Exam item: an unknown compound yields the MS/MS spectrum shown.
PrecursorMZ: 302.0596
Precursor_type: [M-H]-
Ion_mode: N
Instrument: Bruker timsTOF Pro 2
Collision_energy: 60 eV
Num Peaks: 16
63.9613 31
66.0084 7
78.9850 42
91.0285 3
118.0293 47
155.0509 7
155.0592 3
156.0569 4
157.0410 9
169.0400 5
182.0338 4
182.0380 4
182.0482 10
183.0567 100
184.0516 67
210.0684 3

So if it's [M-H]-, the molecule itself is 302.0596 + 1.0073 = 303.0669 Da.
Candidates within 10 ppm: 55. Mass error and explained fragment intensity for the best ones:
C8H14N7O2PS +0.5 ppm, 100%
C14H13N3O3S -2.9 ppm, 100%
C11H14FN3O4S -6.7 ppm, 97%
Tied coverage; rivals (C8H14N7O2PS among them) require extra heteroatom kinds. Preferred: C14H13N3O3S, -2.9 ppm, RDBE 10.
Subformula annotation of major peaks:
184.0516 C10H6N3O-, loss of C4H6O2S
183.0567 C11H7N2O-, loss of C3H5NO2S
182.0482 C11H6N2O-, loss of C3H6NO2S
182.0338 C10H4N3O-, loss of C4H8O2S
169.0400 C10H5N2O-, loss of C4H7NO2S
78.9850 CH3O2S-, loss of C13H9N3O
63.9613 O2S-, loss of C14H12N3O
Bond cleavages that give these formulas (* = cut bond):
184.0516 *Nc1ncnc2c1oc1ccccc12
182.0338 *Nc1ncnc2c1oc1ccccc12
169.0400 *c1ncnc2c1oc1ccccc12
All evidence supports C14H13N3O3S with the connectivity O=S1(=O)CCC(Nc2ncnc3c2oc2ccccc23)C1.
